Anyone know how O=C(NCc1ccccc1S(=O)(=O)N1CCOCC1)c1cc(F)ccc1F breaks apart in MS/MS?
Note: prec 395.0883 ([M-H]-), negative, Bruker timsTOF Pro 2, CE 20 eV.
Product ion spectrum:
mz,intensity,formula
395.0890,999,C18H17F2N2O4S-
150.0232,854,C4H8NO3S-
113.0212,215,C6H3F2-
281.0597,202,C12H13N2O4S-
